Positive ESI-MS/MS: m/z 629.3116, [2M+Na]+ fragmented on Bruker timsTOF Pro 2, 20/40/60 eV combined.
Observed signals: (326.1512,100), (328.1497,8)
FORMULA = C13H25N3O3S
FRAGMENTS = 326.1512 C13H25N3NaO3S+
